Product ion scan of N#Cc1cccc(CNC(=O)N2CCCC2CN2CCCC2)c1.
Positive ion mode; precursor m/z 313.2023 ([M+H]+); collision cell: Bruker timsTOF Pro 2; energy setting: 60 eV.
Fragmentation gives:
m/z	I(rel)	assignment
67.0546	0.02	C5H7+
72.0813	0.05	C4H10N+
82.0652	0.04	C5H8N+
84.0810	0.86	C5H10N+
89.0388	0.26	C7H5+
116.0496	1.00	C8H6N+
